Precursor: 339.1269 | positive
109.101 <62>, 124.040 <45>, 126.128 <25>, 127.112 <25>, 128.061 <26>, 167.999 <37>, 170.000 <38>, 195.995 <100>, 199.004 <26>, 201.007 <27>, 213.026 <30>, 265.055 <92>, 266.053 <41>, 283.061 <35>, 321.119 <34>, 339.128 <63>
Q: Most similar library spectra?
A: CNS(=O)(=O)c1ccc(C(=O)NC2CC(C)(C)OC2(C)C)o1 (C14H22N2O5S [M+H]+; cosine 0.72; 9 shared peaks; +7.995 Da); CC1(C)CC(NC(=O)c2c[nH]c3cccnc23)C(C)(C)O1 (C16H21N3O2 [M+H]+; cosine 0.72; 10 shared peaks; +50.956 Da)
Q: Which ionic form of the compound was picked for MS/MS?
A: [M+H]+
Q: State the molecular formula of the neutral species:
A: C17H20ClFN2O2
Q: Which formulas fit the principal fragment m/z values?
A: 321.119 C17H19ClFN2O+; 265.055 C13H11ClFN2O+; 109.101 C8H13+
Q: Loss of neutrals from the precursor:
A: H2O (water) to 321.119
Q: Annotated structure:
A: CC1(C)CC(NC(=O)c2[nH]c3ccc(F)cc3c2Cl)C(C)(C)O1
Q: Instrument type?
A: Bruker timsTOF Pro 2
Q: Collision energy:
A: stepped 20/40/60 eV
Q: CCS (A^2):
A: 176.3
